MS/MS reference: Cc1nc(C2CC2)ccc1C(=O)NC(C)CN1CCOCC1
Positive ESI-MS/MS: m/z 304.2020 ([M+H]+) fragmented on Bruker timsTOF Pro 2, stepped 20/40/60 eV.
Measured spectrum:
30-100%	117.0577 / 132.0812 / 160.0761 / 217.1339 / 304.2023
5-30%	131.0730
